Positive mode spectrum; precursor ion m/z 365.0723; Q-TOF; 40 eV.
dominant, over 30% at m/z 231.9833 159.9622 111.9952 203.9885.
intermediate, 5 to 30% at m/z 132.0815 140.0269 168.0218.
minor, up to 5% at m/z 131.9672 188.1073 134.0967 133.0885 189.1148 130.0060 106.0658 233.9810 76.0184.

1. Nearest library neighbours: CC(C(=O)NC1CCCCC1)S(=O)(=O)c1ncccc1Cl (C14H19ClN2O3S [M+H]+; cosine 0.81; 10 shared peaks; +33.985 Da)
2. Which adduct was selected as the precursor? [M+H]+
3. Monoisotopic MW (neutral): 364.0648
4. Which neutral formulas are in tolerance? C17H17ClN2O3S (+0.5 ppm), C11H20F3N2O2PS2 (-1.6 ppm), C15H16ClF3N2OS (+7.2 ppm); 149 CHNOPSFCl formulas within 10 ppm
5. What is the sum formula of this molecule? C17H17ClN2O3S
6. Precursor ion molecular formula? C17H18ClN2O3S+
7. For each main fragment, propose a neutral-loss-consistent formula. 231.9833 C8H7ClNO3S+; 203.9885 C7H7ClNO2S+; 188.1073 C12H14NO+; 159.9622 C5H3ClNOS+; 134.0967 C9H12N+; 132.0815 C9H10N+; 131.9672 C4H3ClNS+; 111.9952 C5H3ClN+
8. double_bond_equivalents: 10
9. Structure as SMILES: CC(C(=O)N1CCCc2ccccc21)S(=O)(=O)c1ncccc1Cl
